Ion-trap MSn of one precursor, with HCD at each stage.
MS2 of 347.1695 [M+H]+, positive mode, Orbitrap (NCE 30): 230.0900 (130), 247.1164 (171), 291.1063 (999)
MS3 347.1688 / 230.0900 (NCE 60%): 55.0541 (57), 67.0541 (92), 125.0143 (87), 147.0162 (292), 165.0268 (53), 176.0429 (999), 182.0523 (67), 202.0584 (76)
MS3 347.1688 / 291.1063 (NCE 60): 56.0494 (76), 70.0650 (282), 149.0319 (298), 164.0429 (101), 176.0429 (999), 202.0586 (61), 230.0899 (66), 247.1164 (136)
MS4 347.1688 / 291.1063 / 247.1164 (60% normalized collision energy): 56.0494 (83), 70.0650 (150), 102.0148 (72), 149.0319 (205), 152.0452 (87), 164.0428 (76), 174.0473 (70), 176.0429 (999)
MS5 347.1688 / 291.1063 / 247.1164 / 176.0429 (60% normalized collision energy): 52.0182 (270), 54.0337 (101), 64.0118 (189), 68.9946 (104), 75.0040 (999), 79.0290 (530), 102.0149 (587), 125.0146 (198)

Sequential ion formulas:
C15H22F3N4O2+, minus C5H11NO2 gives C10H11F3N3+
C15H22F3N4O2+, minus C4H8 gives C11H14F3N4O2+, minus CO2 gives C10H14F3N4+, minus C4H9N gives C6H5F3N3+
{"formula": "C15H21F3N4O2", "smiles": "O=C(NC1CCN(c2cc(C(F)(F)F)ncn2)CC1)OC(C)(C)C"}
